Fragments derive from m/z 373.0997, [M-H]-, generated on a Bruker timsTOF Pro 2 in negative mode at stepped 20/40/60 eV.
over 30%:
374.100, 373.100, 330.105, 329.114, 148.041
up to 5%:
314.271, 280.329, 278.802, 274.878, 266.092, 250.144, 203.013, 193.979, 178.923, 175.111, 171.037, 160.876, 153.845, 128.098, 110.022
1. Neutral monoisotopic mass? 374.1067
2. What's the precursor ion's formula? C16H22ClN2O4S-
3. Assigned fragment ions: 329.114 C15H22ClN2O2S-; 148.041 C8H6NO2-
4. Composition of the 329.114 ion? C15H22ClN2O2S-
5. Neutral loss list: CO2 (carbon dioxide) to 329.114
6. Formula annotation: C16H23ClN2O4S
7. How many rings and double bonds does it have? 6
8. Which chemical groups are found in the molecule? carboxylic acid; tertiary amine; sulfonamide; benzene ring; piperidine; aryl chloride
9. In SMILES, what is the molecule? CCCS(=O)(=O)NC1CCN(Cc2cc(C(=O)O)ccc2Cl)CC1
